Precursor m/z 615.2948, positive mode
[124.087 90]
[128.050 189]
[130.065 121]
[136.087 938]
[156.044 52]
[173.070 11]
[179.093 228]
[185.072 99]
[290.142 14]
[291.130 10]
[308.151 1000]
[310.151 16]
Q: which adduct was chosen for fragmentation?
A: [2M+H]+
Q: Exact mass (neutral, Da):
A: 307.1433
Q: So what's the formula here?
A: C17H17N5O
Q: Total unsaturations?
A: 12
Q: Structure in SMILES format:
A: O=C(NCc1nnc2n1CCCC2)c1nccc2ccccc12
Q: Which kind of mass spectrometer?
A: Bruker timsTOF Pro 2
Q: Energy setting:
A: 60 eV
Q: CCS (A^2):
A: 235.0
